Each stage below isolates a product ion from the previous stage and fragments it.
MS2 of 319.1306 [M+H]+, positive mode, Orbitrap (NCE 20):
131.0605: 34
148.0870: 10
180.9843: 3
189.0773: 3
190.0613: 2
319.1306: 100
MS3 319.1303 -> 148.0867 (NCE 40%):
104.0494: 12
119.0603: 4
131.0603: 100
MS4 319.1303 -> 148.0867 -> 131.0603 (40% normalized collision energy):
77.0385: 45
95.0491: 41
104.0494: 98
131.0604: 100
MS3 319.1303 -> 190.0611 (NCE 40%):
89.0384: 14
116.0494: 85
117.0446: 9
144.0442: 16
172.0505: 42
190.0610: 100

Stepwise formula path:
C17H15N6O+ -(C9H5N3O)-> C8H10N3+ -(H3N)-> C8H7N2+
- Suggest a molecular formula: C17H14N6O
- Suggested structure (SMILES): O=C(NCc1nc2ccccc2[nH]1)c1cc(-c2ccncc2)n[nH]1
